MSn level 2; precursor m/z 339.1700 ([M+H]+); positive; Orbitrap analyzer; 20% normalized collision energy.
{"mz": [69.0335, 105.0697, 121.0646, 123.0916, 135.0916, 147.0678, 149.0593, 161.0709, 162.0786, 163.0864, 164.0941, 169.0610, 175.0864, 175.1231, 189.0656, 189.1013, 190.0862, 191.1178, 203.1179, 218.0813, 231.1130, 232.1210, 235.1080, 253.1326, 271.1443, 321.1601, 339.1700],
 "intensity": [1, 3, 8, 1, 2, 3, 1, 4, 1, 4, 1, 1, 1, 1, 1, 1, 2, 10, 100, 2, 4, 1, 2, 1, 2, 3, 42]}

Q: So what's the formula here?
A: C20H22N2O3
Q: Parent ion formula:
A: C20H23N2O3+
Q: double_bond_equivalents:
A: 11
Q: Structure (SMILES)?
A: Cc1ccc(NC(=O)COc2ccccc2C)cc1NC(=O)C1CC1
Q: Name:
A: N-(2-methyl-5-{[(2-methylphenoxy)acetyl]amino}phenyl)cyclopropanecarboxamide
